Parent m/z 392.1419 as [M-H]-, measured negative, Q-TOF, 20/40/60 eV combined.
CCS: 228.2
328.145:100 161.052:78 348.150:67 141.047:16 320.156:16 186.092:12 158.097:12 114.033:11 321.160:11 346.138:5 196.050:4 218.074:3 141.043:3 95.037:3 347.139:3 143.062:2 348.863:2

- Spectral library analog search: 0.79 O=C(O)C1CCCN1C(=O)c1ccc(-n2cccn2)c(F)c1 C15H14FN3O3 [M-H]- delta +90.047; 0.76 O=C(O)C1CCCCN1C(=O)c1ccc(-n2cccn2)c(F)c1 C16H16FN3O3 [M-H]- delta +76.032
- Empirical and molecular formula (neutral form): C22H20FN3O3
- Interpreted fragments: 348.150 C21H19FN3O-; 328.145 C21H18N3O-; 161.052 C9H6FN2-
- Which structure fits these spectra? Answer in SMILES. O=C(c1ccc(-n2cccn2)c(F)c1)N1CCC(C(=O)O)(c2ccccc2)CC1
